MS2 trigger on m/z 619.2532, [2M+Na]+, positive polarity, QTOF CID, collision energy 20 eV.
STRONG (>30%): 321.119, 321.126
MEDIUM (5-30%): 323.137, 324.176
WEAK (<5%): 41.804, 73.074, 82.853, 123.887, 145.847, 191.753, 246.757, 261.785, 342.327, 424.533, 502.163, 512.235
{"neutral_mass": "298.1317", "precursor_ion": "C34H36N4NaO6+", "formula": "C17H18N2O3", "rdbe": "10", "groups": "amide, benzene ring, furan", "smiles": "CC(=O)N1CCc2cc(NC(=O)c3cc(C)oc3C)ccc21"}
